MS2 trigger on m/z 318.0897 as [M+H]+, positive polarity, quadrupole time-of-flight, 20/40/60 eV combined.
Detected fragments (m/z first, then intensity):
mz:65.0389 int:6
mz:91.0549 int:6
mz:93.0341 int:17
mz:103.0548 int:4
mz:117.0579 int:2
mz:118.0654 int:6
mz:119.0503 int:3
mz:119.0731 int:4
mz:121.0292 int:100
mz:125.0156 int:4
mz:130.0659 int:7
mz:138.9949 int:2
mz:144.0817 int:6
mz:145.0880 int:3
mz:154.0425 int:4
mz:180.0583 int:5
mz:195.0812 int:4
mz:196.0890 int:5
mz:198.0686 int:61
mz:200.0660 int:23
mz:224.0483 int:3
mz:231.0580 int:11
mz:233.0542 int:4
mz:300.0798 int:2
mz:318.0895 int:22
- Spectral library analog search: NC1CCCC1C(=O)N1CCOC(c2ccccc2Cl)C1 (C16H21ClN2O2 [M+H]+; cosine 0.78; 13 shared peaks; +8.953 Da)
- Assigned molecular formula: C17H16ClNO3
- Assign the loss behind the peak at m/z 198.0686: C7H4O2
- Best-matching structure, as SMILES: O=C(c1ccccc1O)N1CCOC(c2ccccc2Cl)C1
- Compound: 2-[2-(2-chlorophenyl)morpholine-4-carbonyl]phenol
